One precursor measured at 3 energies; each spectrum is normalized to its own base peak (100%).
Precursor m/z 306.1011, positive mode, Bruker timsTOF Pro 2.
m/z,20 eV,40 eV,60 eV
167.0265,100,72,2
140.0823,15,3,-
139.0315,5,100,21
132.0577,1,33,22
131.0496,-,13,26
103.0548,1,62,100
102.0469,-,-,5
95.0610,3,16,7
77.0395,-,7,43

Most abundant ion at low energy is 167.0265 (C9H8ClO+); at high energy it is 103.0548 (C8H7+).
Adduct: [M+H]+
Formula: C15H16ClN3O2
Smiles: Cc1cnn(CC(=O)NC2CCOc3c(Cl)cccc32)c1
